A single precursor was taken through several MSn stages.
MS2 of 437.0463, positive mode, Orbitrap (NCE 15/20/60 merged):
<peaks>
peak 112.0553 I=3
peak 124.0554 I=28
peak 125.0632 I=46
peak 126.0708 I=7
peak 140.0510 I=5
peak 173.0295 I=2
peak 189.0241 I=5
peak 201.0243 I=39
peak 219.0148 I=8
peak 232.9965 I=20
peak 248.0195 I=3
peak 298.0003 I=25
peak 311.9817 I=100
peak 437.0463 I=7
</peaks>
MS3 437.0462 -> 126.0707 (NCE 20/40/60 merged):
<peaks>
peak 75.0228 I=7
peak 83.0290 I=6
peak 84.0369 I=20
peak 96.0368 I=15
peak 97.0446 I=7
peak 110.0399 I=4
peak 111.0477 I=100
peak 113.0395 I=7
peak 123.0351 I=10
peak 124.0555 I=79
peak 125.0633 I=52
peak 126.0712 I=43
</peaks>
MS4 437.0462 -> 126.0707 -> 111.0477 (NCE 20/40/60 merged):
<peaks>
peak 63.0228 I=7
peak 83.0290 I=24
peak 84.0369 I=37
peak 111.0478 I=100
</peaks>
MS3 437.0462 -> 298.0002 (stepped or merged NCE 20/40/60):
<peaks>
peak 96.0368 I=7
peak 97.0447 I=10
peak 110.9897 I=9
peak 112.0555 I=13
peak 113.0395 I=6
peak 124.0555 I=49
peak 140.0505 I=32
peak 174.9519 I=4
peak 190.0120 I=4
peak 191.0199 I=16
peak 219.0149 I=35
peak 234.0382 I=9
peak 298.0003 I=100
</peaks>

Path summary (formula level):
C19H18FN2O3S3+ -(C12H9NO3S3)-> C7H9FN+ -(CH3)-> C6H6FN+
C19H18FN2O3S3+ -(C7H9NS)-> C12H9FNO3S2+
ADDUCT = [M+H]+
FORMULA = C19H17FN2O3S3
SMILES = c1(S(=O)(=O)N(C)c2ccc(F)cc2)ccsc1C(=O)Nc1cccc(SC)c1
